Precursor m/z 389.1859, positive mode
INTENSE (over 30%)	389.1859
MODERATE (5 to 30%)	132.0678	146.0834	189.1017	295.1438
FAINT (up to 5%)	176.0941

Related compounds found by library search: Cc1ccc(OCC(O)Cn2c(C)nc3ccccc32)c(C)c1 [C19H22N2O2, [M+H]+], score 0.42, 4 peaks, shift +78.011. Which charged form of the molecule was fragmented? [M+H]+. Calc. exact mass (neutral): 388.1787. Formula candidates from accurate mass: C24H24N2O3 (-0.2 ppm), C21H28ClF3O (+1.4 ppm), C17H24N8OS (-1.9 ppm); 49 CHNOPSFCl formulas within 5 ppm. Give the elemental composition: C24H24N2O3. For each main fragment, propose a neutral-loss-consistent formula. 295.1438 C18H19N2O2+; 189.1017 C11H13N2O+; 176.0941 C10H12N2O+; 146.0834 C9H10N2+; 132.0678 C8H8N2+. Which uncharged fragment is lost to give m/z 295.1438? C6H6O. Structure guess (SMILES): Cc1ccc(OCC(O)Cn2c(COc3ccccc3)nc3ccccc32)cc1. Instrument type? Orbitrap ID-X. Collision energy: NCE 20%.
